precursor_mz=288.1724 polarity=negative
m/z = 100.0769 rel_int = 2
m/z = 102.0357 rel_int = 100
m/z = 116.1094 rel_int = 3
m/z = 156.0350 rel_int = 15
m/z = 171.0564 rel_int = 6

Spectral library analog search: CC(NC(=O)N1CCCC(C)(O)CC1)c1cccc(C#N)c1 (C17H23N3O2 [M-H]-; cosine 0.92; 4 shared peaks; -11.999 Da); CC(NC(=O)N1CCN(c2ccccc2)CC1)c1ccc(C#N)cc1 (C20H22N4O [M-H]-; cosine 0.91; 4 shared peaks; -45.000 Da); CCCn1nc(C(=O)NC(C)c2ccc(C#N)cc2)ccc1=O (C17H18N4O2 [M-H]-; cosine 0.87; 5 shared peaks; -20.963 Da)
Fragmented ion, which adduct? [M-H]-
Formulas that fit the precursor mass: C9H23N9S (-0.1 ppm), C16H23N3O2 (+2.2 ppm), C11H23F4N3O (+6.7 ppm), C9H20FN9O (+7.6 ppm), C13H27N3O2S (-9.4 ppm); 9 CHNOPSFCl formulas within 10 ppm
Give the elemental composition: C16H23N3O2
What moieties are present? alcohol, nitrile, urea, benzene ring
In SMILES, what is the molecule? c1ccc(C#N)cc1C(C)NC(=O)N(CC)CC(C)(C)O
Which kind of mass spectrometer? Bruker timsTOF Pro 2
CE: 40 eV
Collision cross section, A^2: 173.0
